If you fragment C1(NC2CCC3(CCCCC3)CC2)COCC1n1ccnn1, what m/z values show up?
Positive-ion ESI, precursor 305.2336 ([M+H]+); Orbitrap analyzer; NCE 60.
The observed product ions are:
55.0542 = 37 (C4H7+); 56.0494 = 70 (C3H6N+); 58.0287 = 52 (C2H4NO+); 67.0541 = 58 (C5H7+); 68.0494 = 16 (C4H6N+); 69.0697 = 14 (C5H9+); 81.0698 = 37 (C6H9+); 86.0599 = 58 (C4H8NO+); 95.0854 = 100 (C7H11+); 109.1011 = 15 (C8H13+); 126.0787 = 14; 127.0865 = 30
